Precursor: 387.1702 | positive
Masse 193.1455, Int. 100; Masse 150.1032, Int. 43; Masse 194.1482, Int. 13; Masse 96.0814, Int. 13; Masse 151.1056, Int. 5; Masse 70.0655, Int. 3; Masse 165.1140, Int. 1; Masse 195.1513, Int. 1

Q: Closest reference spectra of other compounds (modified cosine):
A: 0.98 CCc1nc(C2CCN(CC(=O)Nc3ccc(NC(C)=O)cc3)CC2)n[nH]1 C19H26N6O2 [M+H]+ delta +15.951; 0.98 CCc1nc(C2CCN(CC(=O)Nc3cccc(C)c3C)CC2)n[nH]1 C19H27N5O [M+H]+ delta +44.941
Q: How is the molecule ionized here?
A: [M+H]+
Q: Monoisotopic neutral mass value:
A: 386.1622
Q: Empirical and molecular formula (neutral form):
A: C19H23ClN6O
Q: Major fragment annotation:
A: 193.1455 C10H17N4+; 150.1032 C8H12N3+; 96.0814 C6H10N+
Q: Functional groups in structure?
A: tertiary amine; benzene ring; piperidine; aryl chloride
Q: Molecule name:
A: 1-{2-[3-(4-chlorophenyl)-1,2,4-oxadiazol-5-yl]ethyl}-4-(5-ethyl-1H-1,2,4-triazol-3-yl)piperidine
Q: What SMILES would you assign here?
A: CCc1nc(C2CCN(CCc3nc(-c4ccc(Cl)cc4)no3)CC2)n[nH]1
Q: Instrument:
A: Bruker timsTOF Pro 2
Q: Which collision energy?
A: 40 eV
Q: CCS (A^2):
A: 190.5
